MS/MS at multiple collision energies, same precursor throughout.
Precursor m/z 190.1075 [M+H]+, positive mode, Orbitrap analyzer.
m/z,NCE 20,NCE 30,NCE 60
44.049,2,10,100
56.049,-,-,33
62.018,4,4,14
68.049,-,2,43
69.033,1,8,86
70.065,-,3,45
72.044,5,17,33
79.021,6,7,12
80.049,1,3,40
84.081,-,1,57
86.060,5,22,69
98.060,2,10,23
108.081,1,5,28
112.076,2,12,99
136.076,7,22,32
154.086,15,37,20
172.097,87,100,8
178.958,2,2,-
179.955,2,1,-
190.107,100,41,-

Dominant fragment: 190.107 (C8H16NO4+) at low energy, 44.049 (C2H6N+) at high energy.
- Identify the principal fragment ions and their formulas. 172.097 C8H14NO3+, 154.086 C8H12NO2+, 136.076 C8H10NO+, 112.076 C6H10NO+, 108.081 C7H10N+, 98.060 C5H8NO+, 86.060 C4H8NO+, 84.081 C5H10N+
- Chemical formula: C8H15NO4
- Class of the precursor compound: Organoheterocyclic compounds > Indolizidines
- Predicted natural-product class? Alkaloids > Lysine alkaloids
- In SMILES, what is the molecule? OC1CCN2CC(O)C(O)C(O)C12
- Compound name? castanospermine
- What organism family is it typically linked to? Fabaceae
